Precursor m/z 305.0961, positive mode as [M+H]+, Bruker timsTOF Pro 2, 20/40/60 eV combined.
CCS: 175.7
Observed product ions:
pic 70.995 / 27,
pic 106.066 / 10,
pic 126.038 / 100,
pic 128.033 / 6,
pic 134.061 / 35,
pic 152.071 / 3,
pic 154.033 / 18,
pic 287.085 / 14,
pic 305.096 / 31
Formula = C15H16N2O3S
Smiles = CCc1nc(CC(=O)Nc2ccc(C)c(C(=O)O)c2)cs1
